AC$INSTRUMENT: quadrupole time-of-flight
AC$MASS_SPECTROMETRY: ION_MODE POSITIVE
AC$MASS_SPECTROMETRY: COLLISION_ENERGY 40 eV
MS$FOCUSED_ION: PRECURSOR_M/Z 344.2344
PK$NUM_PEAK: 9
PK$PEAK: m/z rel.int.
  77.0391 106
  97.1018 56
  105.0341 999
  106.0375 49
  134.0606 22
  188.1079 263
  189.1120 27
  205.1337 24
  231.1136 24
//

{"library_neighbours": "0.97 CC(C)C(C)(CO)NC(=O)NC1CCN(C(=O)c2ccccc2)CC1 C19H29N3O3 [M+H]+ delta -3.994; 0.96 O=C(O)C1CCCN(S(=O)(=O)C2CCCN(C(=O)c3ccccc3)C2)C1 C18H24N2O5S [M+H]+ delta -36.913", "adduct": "[M+H]+", "candidate_formulas": "C13H29N9S (+1.3 ppm), C20H29N3O2 (+3.3 ppm), C17H33ClF3N (+5.1 ppm), C17H30F5N (-7.9 ppm); 19 CHNOPSFCl formulas within 10 ppm", "formula": "C20H29N3O2", "fragments": "188.1079 C12H14NO+; 105.0341 C7H5O+; 97.1018 C7H13+; 77.0391 C6H5+", "diagnostic_ions": "105.0341 = benzoyl; 77.0391 = phenyl", "rdbe": "8", "smiles": "CC1(CNC(=O)NC2CCN(C(=O)c3ccccc3)CC2)CCCC1"}
